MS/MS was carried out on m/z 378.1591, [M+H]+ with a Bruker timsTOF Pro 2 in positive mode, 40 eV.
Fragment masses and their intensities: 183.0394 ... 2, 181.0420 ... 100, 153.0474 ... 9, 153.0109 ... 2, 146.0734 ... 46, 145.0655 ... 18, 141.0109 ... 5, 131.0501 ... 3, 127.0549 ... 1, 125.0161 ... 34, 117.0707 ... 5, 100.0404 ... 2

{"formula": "C19H24ClN3O3", "smiles": "CC(C)(C)c1noc(CCC(=O)NC2CCCOc3cc(Cl)ccc32)n1"}
